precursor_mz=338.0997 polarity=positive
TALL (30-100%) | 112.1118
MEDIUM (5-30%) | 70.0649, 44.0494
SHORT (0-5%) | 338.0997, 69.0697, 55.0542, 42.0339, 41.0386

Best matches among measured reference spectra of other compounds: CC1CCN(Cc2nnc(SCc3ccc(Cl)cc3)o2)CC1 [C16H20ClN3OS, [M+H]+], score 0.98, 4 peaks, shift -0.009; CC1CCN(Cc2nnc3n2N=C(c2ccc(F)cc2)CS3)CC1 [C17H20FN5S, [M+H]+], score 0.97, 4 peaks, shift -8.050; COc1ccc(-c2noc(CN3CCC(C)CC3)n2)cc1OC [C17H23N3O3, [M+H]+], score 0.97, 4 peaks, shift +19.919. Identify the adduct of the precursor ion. [M+H]+. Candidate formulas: C15H16F5NS (+0.2 ppm), C15H19N3O2S2 (+1.6 ppm), C14H15N3O7 (+4.2 ppm), C10H21ClFNO8 (-4.6 ppm); 43 CHNOPSFCl formulas within 5 ppm. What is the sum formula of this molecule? C15H19N3O2S2. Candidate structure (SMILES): CC1CCN(Cc2nnc(SCC(=O)c3cccs3)o2)CC1. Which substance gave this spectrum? 2-({5-[(4-methyl-1-piperidinyl)methyl]-1,3,4-oxadiazol-2-yl}sulfanyl)-1-(2-thienyl)ethanone. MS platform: Orbitrap ID-X, MSn scans merged into one pseudo-MS2. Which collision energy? stepped or merged NCE 20/30/40/60.
